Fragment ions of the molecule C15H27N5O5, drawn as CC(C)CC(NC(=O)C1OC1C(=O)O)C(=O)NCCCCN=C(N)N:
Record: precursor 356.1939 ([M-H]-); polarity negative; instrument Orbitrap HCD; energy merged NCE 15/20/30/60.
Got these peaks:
# mid-size peaks, 5 to 30%
114.0921
# big peaks, over 30%
87.0084 185.1655 226.1918 227.1870 268.2132 312.2028 356.1922
